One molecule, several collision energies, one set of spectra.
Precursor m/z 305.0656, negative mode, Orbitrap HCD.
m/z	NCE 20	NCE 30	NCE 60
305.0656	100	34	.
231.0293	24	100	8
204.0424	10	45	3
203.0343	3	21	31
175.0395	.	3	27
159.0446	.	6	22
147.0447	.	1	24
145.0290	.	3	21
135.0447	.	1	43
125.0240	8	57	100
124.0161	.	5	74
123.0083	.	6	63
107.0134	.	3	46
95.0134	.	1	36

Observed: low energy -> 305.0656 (C15H13O7-) base peak; high energy -> 125.0240 (C6H5O3-) base peak.
1. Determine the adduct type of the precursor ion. [M-H]-
2. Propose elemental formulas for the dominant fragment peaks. 231.0293 C12H7O5-, 204.0424 C11H8O4-, 203.0343 C11H7O4-, 147.0447 C9H7O2-, 145.0290 C9H5O2-, 135.0447 C8H7O2-, 125.0240 C6H5O3-, 124.0161 C6H4O3-
3. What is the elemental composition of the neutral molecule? C15H14O7
4. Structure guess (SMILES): CCOC(=O)c1ccc(CC(=O)c2ccc(O)c(O)c2O)o1
